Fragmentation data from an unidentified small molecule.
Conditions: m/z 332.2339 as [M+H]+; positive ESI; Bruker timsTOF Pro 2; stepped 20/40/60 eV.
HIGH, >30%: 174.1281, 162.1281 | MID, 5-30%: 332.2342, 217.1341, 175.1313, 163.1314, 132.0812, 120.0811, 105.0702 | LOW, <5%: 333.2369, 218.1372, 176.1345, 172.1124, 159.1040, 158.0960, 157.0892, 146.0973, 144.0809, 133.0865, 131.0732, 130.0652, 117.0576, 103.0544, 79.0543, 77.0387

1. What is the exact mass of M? 331.2260
2. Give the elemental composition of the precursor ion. C19H30N3O2+
3. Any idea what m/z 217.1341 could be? C13H17N2O+
4. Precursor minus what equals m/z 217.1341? C6H13NO
5. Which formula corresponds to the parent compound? C19H29N3O2
6. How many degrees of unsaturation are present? 7
7. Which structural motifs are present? alcohol; aniline nitrogen; urea; benzene ring; pyrrolidine
8. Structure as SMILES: Cc1ccc(CNC(=O)NC2CCC(O)CC2)c(N2CCCC2)c1
